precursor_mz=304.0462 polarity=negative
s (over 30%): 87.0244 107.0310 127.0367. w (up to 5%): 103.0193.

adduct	[M-H]-
neutral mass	305.0533
formula	C12H13F2NO4S
precursor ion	C12H12F2NO4S-
fragments	127.0367 C7H5F2-, 87.0244 C7H3-
smiles	c1c(C(F)F)cccc1S(=O)(=O)N(CC=C)CC(=O)O
instrument	Bruker timsTOF Pro 2
collision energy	60 eV
ccs	160.8
